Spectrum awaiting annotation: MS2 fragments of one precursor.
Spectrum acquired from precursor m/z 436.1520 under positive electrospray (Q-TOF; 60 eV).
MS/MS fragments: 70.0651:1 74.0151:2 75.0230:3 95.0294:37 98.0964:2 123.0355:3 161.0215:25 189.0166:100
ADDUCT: [M+H]+
FORMULA: C18H24F3N3O4S
SMILES: O=C(c1ccc(OC(F)(F)F)cc1)N1CCN(S(=O)(=O)N2CCCCCC2)CC1
